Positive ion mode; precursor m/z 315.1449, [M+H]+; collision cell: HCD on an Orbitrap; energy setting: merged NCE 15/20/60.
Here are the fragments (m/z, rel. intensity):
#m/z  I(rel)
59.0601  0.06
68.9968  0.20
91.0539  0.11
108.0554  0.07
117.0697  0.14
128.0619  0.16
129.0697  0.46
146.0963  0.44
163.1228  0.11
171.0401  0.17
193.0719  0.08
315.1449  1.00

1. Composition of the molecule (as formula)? C16H18N4O3
2. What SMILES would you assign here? Cn1c(=O)[nH]cc(C(=O)N2CC(N)C(c3ccccc3)C2)c1=O
